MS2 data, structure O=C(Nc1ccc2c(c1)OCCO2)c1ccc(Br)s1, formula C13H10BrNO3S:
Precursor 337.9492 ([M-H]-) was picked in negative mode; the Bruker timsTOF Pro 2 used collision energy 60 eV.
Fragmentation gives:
BIG PEAKS | 78.919 [Br-]
MID-SIZE PEAKS | 80.981 [C4HS-] / 160.907 [C4H2BrS-]
CCS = 168.9
